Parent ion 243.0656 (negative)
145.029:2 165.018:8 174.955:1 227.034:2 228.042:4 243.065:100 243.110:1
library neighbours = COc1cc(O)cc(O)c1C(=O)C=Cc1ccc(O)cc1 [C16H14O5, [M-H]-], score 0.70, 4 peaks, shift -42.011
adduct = [M-H]-
candidate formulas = C8H13N4O3P (+1.4 ppm), C12H14F2OS (-1.9 ppm), C15H13FS (+2.8 ppm), C14H12O4 (-2.8 ppm), C5H11F3N6S (+4.4 ppm); 10 CHNOPSFCl formulas within 5 ppm
formula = C14H12O4
precursor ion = C14H11O4-
fragments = 228.042 C13H8O4-, 165.018 C8H5O4-
neutral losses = CH3 (a methyl radical) to 228.042, C6H6 (benzene) to 165.018
class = Benzenoids > Benzene and substituted derivatives
np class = Polyketides; Phloroglucinols; Acyl phloroglucinols
groups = ketone, phenol, methoxy, benzene ring
smiles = c1(O)cc(OC)cc(O)c1C(=O)c1ccccc1
name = Cotoin
reported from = Garcinia virgata
instrument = Orbitrap ID-X
collision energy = NCE 20%
